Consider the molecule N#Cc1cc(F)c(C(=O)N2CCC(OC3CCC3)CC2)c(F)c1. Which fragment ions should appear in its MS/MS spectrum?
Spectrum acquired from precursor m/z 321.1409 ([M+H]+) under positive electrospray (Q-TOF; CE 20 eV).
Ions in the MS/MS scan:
	249.0842 ... 1.00 (C13H11F2N2O+)
	267.0950 ... 0.48 (C13H13F2N2O2+)
	166.0106 ... 0.34 (C8H2F2NO+)
	321.1419 ... 0.14 (C17H19F2N2O2+)
	195.0373 ... 0.03 (C9H5F2N2O+)
